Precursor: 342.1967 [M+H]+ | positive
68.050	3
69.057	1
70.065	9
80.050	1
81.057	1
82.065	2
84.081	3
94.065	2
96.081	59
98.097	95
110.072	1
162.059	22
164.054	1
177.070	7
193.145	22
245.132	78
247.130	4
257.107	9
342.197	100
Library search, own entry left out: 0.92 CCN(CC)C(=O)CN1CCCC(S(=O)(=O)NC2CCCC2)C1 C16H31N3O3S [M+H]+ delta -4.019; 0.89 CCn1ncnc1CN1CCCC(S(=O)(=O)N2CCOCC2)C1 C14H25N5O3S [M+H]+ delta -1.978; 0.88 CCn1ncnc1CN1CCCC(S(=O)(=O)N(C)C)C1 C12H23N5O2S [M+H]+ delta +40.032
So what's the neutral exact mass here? 341.1885
What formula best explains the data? C15H27N5O2S
Fragment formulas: 245.132 C11H21N2O2S+; 98.097 C6H12N+; 96.081 C6H10N+
Anyone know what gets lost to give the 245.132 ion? C4H7N3
Structural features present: tertiary amine; sulfonamide; piperidine
Suggested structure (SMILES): CCn1ncnc1CN1CCCC(S(=O)(=O)NC2CCCC2)C1
Instrument: Bruker timsTOF Pro 2
Collision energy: stepped 20/40/60 eV
CCS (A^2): 180.8
